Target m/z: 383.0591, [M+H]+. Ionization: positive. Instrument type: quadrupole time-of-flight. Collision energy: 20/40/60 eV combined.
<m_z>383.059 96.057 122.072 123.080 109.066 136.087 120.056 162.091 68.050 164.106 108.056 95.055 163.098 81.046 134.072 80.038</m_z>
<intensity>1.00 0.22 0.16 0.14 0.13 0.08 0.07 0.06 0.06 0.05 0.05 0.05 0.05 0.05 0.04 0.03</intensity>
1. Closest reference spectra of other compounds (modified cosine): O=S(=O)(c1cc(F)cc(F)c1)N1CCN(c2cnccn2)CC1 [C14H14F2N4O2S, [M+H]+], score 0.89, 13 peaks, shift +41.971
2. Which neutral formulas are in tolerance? C13H20ClN2O5PS (-0.2 ppm), C15H15ClN4O4S (+4.1 ppm), C14H4F2N10O2 (+8.2 ppm); 201 CHNOPSFCl formulas within 10 ppm
3. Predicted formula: C15H15ClN4O4S
4. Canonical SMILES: O=C(O)c1cc(Cl)cc(S(=O)(=O)N2CCN(c3cnccn3)CC2)c1
5. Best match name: 3-chloro-5-{[4-(pyrazin-2-yl)piperazin-1-yl]sulfonyl}benzoic acid
